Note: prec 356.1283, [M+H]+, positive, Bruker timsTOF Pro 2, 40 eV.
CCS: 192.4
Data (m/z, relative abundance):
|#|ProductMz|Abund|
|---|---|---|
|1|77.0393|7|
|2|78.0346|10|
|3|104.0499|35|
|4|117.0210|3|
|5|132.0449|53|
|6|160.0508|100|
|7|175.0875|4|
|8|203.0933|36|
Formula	C18H18ClN5O
Smiles	n1nn(C)c2cc(C(=O)N3CCNCC3c3cccc(Cl)c3)ccc12
Name	6-[2-(3-chlorophenyl)piperazine-1-carbonyl]-1-methyl-1H-1,2,3-benzotriazole
